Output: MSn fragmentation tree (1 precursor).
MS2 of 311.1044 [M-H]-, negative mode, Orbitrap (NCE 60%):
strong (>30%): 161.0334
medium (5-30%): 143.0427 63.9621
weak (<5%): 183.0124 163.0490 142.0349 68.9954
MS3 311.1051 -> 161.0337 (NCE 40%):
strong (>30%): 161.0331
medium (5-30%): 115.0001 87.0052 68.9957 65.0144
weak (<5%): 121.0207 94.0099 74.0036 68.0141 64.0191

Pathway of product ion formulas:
C12H18F3N2O2S- -(C6H14O2S)-> C6H4F3N2-
1. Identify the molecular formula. C12H19F3N2O2S
2. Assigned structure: CC(C)C(C)(C)S(=O)(=O)Cc1cc(C(F)(F)F)nn1C
